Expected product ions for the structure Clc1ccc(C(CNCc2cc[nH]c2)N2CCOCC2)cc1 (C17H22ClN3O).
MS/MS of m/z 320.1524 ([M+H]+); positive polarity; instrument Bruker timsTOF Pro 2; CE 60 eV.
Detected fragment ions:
BEGIN PEAKS
- <p m="80.0498" h="100"/>
- <p m="88.0761" h="13"/>
- <p m="118.0656" h="26"/>
- <p m="119.0732" h="45"/>
- <p m="154.0654" h="11"/>
- <p m="168.0807" h="32"/>
- <p m="169.0888" h="10"/>
- <p m="204.0577" h="11"/>
END PEAKS
